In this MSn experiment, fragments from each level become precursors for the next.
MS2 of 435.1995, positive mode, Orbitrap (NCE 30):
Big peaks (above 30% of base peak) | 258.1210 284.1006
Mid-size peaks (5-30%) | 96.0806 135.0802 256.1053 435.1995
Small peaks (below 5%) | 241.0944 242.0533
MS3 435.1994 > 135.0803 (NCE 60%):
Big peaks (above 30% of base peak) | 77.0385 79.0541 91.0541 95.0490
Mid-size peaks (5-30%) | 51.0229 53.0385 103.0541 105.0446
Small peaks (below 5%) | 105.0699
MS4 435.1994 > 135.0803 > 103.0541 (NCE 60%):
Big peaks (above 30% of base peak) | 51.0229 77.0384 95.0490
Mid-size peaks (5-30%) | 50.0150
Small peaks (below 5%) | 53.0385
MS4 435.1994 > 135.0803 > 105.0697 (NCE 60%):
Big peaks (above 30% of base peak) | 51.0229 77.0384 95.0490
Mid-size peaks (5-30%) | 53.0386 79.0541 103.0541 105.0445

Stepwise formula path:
C22H26F3N4O2+ -(C13H15F3N4O)-> C9H11O+ -(CH4O)-> C8H7+
C22H26F3N4O2+ -(C13H15F3N4O)-> C9H11O+ -(CH2O)-> C8H9+
Adduct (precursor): [M+H]+
Predicted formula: C22H25F3N4O2
Write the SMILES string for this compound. COc1ccc(CCNC(=O)N2CCC3CN(c4ccc(C(F)(F)F)cn4)CC32)cc1
State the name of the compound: N-[2-(4-methoxyphenyl)ethyl]-5-[5-(trifluoromethyl)pyridin-2-yl]-octahydropyrrolo[3,4-b]pyrrole-1-carboxamide
